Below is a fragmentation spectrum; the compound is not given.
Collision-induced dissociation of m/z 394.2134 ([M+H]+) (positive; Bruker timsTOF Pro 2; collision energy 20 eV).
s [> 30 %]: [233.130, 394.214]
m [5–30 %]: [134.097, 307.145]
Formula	C23H27N3O3
Rdbe	12
Smiles	Cc1c(NCC(=O)N2c3ccccc3CC2C)cccc1C(=O)N1CCOCC1
Name	1-(2-methyl-2,3-dihydro-1H-indol-1-yl)-2-{[2-methyl-3-(morpholine-4-carbonyl)phenyl]amino}ethan-1-one
